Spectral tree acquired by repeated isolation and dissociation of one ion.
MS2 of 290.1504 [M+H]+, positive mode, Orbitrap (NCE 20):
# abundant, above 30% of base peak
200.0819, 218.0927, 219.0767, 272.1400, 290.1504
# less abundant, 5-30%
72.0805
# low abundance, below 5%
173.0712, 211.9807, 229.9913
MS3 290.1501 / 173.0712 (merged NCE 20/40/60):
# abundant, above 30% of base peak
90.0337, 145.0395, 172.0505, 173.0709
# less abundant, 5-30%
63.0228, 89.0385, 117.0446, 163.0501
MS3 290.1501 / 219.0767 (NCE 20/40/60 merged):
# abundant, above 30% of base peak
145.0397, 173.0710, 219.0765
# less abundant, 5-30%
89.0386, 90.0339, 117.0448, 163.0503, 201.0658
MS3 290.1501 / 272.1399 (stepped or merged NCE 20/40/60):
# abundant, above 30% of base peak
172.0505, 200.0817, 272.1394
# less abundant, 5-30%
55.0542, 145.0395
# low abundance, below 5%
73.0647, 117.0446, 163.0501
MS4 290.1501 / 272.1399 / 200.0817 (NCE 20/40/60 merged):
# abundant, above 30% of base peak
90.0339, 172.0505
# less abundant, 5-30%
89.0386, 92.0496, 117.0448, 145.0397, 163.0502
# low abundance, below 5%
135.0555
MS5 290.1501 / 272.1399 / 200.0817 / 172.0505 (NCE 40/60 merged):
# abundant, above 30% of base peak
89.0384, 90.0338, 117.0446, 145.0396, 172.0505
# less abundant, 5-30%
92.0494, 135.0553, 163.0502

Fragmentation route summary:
C15H20N3O3+, minus C5H11NO2 gives C10H9N2O+
C15H20N3O3+, minus H2O gives C15H18N3O2+, minus C4H8O gives C11H10N3O+, minus C2H4 gives C9H6N3O+
Suggest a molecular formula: C15H19N3O3
Best-matching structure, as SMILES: c12ccccc1n(CC)nc(C(=O)NC(C)(C)CO)c2=O
